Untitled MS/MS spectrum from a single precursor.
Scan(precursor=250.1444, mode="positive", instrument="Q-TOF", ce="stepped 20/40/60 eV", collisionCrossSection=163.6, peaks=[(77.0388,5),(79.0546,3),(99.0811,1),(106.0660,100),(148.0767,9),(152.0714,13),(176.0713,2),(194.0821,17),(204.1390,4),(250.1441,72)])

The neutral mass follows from [M+H]+ as 250.1444 - 1.0073 = 249.1371 Da.
10 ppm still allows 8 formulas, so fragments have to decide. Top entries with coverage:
C14H19NO3 +2.5 ppm, 100%
C8H20N5O2P +6.7 ppm, 24%
C12H16FN5 -7.4 ppm, 73%
C7H16FN7O2 +8.7 ppm, 32%
Fragment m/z 152.0714 (C8H10NO2+) is derivable from C14H19NO3 only; C12H16FN5 lacks the atoms for it.
The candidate C14H19NO3 wins on explained fragment intensity; error +2.5 ppm, RDBE 6.
The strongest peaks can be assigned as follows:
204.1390 C13H18NO+, loss of formic acid (or H2O + CO) (CH2O2)
194.0821 C10H12NO3+, loss of butene (C4H8)
152.0714 C8H10NO2+, loss of C6H10O
148.0767 C9H10NO+, loss of C5H10O2
106.0660 C7H8N+, loss of C7H12O3
79.0546 C6H7+, loss of C8H13NO3
77.0388 C6H5+, loss of C8H15NO3; phenyl
Bond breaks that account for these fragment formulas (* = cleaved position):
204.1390 *Cc1ccc(NC(=O)CC(C)(C)C)cc1
194.0821 *CC(=O)Nc1ccc(CC(=O)O)cc1
152.0714 *Nc1ccc(CC(=O)O)cc1
148.0767 *CC(=O)Nc1ccc(C*)cc1
Formula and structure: C14H19NO3; CC(C)(C)CC(=O)Nc1ccc(CC(=O)O)cc1
